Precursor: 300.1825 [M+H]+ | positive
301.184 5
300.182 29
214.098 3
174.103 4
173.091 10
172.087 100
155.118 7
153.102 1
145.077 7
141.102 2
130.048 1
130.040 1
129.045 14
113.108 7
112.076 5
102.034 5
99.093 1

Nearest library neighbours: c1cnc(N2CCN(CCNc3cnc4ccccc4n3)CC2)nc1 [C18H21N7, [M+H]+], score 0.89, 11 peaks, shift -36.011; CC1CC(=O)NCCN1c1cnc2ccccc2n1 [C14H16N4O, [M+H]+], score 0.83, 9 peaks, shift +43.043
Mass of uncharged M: 299.1746
Molecular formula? C16H21N5O
Predicted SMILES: CC(=O)N1CCN(CCNc2cnc3ccccc3n2)CC1
MS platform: Bruker timsTOF Pro 2
Which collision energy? 20/40/60 eV combined
Collision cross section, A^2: 169.2
